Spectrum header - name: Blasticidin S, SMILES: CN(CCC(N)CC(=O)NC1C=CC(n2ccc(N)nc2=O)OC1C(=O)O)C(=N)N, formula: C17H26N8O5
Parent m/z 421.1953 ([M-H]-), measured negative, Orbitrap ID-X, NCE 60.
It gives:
41.9980;46,58.0293;19,67.0296;23,72.0561;14,82.0293;15,96.0449;64,100.0398;13,110.0354;100,120.0449;12,145.0974;20,168.1134;12,186.1240;13
